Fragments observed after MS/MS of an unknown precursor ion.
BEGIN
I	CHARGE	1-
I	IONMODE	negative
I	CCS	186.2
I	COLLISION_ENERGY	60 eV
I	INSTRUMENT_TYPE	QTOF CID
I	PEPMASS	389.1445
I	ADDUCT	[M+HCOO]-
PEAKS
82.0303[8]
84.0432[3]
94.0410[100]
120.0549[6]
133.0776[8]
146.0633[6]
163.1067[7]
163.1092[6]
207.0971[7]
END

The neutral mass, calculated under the [M+HCOO]- assumption, is 389.1445 - 44.9982 = 344.1463 Da.
Even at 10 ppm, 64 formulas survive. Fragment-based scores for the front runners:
C15H19F3N4O2 +0.8 ppm, 100%
C8H19F3N10S -1.2 ppm, 100%
C10H17FN10O3 -1.8 ppm, 100%
Coverage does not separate C15H19F3N4O2 from C8H19F3N10S; the formula is C15H19F3N4O2 (+0.8 ppm, RDBE 7).
Assigned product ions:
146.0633 C6H9FNO2-, loss of C10H11F2N3O2
133.0776 C8H9N2-, loss of C8H11F3N2O4
120.0549 C6H6N3-, loss of C10H14F3NO4
94.0410 C4H4N3-, loss of C12H16F3NO4
82.0303 C4H4NO-, loss of C12H16F3N3O3
Each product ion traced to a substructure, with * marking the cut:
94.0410 *N(*)c1cnccn1
82.0303 *N1CCC(*)(O)C1
Thus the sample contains 1-[1-(pyrazin-2-yl)piperidine-4-carbonyl]-3-(trifluoromethyl)pyrrolidin-3-ol (C15H19F3N4O2), drawn as O=C(C1CCN(c2cnccn2)CC1)N1CCC(O)(C(F)(F)F)C1.
